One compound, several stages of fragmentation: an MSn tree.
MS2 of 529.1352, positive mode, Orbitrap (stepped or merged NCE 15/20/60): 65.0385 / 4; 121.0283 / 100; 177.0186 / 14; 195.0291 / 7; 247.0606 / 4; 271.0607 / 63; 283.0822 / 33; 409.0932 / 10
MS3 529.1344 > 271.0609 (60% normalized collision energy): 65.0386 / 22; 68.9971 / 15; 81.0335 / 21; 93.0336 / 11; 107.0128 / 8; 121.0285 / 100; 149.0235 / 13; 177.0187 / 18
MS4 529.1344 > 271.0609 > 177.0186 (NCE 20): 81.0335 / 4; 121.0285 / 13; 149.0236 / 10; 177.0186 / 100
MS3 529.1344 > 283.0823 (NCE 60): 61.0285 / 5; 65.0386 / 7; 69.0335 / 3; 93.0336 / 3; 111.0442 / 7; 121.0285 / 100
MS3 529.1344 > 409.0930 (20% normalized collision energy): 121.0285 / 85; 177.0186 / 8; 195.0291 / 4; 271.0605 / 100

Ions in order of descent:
C26H25O12+ -(C11H14O7)-> C15H11O5+ -(C6H6O)-> C9H5O4+
C26H25O12+ -(C13H10O5)-> C13H15O7+
C26H25O12+ -(C4H8O4)-> C22H17O8+
Question: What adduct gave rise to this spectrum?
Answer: [M+H]+
Question: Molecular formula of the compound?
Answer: C26H24O12
Question: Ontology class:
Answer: Organic oxygen compounds > Organooxygen compounds > Carbohydrates and carbohydrate conjugates
Question: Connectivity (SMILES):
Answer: O=C(OC1C(c2c(O)cc(O)c(C(=O)c3ccc(O)cc3)c2O)OC(CO)C(O)C1O)c1ccc(O)cc1
